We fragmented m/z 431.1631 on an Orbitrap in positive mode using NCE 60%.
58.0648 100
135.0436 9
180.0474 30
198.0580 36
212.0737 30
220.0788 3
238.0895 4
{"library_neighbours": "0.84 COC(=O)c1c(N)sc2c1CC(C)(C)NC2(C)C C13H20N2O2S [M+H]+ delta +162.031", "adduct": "[M+H]+", "candidate_formulas": "C22H26N2O5S (-1.0 ppm), C15H26N8O3S2 (-2.6 ppm), C14H25ClF6N4O2 (-2.8 ppm), C25H25F3OS (-4.6 ppm); 104 CHNOPSFCl formulas within 5 ppm", "formula": "C22H26N2O5S", "fragments": "212.0737 C10H14NO2S+, 198.0580 C9H12NO2S+, 180.0474 C9H10NOS+, 135.0436 C8H7O2+, 58.0648 C3H8N+", "smiles": "C1(C)(C)Cc2c(sc(NC(=O)Cc3ccc4c(c3)OCO4)c2C(=O)OC)C(C)(C)N1"}
